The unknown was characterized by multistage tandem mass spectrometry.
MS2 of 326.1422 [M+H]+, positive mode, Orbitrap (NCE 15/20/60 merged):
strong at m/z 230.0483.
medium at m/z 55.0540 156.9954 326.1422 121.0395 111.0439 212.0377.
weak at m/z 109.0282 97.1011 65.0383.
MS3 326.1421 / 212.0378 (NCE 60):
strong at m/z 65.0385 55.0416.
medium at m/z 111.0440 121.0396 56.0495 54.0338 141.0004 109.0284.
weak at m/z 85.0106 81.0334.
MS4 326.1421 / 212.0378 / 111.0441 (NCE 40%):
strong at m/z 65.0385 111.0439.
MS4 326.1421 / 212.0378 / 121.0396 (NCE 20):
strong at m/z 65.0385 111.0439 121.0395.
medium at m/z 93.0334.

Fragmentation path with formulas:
C16H24NO4S+, minus C7H14O gives C9H10NO3S+
What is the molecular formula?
C16H23NO4S
Structure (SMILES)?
CC1CCC(N(C)C(=O)CS(=O)(=O)c2ccc(O)cc2)CC1
